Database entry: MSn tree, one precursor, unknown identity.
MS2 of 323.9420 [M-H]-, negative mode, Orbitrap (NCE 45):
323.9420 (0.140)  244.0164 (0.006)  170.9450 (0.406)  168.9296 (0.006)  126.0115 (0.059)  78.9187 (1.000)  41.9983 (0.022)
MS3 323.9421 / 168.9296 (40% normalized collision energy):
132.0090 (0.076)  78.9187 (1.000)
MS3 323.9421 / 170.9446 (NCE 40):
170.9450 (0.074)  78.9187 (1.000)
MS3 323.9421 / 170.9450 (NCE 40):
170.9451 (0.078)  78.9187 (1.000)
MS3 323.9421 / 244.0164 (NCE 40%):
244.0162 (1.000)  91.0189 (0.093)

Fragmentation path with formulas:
C13H8BrClNO2-, minus C7H6ClNO gives C6H2BrO-
C13H8BrClNO2-, minus C7H4ClNO gives C6H4BrO-
C13H8BrClNO2-, minus C7H4ClNO gives C6H4BrO-
C13H8BrClNO2-, minus BrH gives C13H7ClNO2-
1. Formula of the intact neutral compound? C13H9BrClNO2
2. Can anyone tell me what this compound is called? 5-Bromo-4'-chlorosalicylanilide
3. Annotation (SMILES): Oc1ccc(Br)cc1C(=O)Nc1ccc(Cl)cc1
